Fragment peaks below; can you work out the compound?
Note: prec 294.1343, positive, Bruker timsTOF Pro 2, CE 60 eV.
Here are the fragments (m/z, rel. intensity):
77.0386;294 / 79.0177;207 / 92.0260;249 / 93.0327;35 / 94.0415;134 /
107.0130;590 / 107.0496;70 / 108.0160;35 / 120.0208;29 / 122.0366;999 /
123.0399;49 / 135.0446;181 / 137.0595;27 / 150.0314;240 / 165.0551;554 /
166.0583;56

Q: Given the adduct [M+H]+, what is the neutral mass? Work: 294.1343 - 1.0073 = 293.1270 Da.
23 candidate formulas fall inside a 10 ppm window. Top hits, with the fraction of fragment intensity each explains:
C15H19NO5 +2.4 ppm, 95%
C13H16FN5O2 -6.1 ppm, 75%
C8H16FN7O4 +7.7 ppm, 79%
C14H20N3O2P -7.8 ppm, 75%
The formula C15H19NO5 best accounts for the observed fragments, at +2.4 ppm and RDBE 7.
Sub-formulas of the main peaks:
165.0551 C9H9O3+, loss of C6H11NO2
150.0314 C8H6O3+, loss of C7H14NO2
135.0446 C8H7O2+, loss of C7H13NO3; methylenedioxybenzyl or methoxybenzoyl
122.0366 C7H6O2+, loss of C8H14NO3
92.0260 C6H4O+, loss of C9H16NO4
79.0177 C5H3O+, loss of C10H17NO4
77.0386 C6H5+, loss of C9H15NO5; phenyl
Fragments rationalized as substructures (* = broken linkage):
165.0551 *C(=O)c1ccc(OC)cc1OC
135.0446 *c1ccc(OC)cc1OC
What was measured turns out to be COc1ccc(C(=O)NC2(C(=O)O)CCCC2)c(OC)c1, i.e. C15H19NO5.
